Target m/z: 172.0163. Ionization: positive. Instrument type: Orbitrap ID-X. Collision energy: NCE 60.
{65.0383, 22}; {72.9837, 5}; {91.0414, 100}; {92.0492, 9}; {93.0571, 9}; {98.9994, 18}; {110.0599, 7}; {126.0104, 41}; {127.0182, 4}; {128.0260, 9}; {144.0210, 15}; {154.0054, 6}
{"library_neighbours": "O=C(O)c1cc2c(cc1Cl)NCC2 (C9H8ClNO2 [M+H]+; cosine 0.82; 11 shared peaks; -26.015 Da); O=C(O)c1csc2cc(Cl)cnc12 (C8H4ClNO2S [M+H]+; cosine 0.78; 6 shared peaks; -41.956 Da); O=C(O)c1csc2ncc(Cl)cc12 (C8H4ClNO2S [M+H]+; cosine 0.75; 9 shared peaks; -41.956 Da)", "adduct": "[M+H]+", "candidate_formulas": "C7H6ClNO2 (+1.9 ppm), C6H6NO3P (+2.9 ppm), C4H7ClFNO3 (-4.8 ppm)", "formula": "C7H6ClNO2", "fragments": "144.0210 C6H7ClNO+, 126.0104 C6H5ClN+, 91.0414 C6H5N+", "groups": "carboxylic acid; pyridine; aryl chloride", "smiles": "Cc1c(Cl)cncc1C(=O)O", "name": "5-Chloro-4-methylnicotinic acid"}
